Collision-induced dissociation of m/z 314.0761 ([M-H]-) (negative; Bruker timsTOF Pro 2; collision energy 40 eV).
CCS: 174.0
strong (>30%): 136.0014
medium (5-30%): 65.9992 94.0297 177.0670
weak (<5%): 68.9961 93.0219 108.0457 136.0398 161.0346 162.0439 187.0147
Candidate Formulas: C13H12F3N3O3 (+1.0 ppm), C11H9N9O3 (+1.7 ppm), C10H14ClN7O3 (-4.1 ppm); 56 CHNOPSFCl formulas within 10 ppm
Formula: C13H12F3N3O3
Smiles: CC(C)(NC(=O)c1cncc(O)c1)c1cc(C(F)(F)F)on1
Name: 5-hydroxy-N-{2-[5-(trifluoromethyl)-1,2-oxazol-3-yl]propan-2-yl}pyridine-3-carboxamide
